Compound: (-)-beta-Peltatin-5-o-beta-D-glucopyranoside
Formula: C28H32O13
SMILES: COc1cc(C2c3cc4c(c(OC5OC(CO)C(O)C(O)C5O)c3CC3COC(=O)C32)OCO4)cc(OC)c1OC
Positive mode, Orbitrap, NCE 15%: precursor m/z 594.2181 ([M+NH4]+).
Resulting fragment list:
247.0603 100 C13H11O5+
313.1074 5 C18H17O5+
397.1285 51 C22H21O7+
409.1134 91 C19H21O10+
415.1392 34 C22H23O8+
577.1912 3 C28H33O13+
